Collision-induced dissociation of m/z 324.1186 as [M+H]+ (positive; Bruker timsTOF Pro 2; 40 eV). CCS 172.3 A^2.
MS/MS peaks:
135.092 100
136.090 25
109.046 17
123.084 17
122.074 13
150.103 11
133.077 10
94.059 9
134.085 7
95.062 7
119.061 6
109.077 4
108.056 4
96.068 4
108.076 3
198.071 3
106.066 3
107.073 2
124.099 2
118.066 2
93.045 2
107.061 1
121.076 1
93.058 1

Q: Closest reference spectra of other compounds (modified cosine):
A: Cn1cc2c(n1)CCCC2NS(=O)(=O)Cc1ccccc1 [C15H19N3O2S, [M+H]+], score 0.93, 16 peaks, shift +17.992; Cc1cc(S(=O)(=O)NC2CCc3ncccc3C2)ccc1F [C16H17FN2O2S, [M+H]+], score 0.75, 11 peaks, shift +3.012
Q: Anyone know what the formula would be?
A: C15H18FN3O2S
Q: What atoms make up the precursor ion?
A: C15H19FN3O2S+
Q: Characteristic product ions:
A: 109.046 = fluorobenzyl
Q: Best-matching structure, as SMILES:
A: Cn1ncc2c1CCCC2NS(=O)(=O)Cc1ccccc1F
Q: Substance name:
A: 1-(2-fluorophenyl)-N-(1-methyl-4,5,6,7-tetrahydro-1H-indazol-4-yl)methanesulfonamide
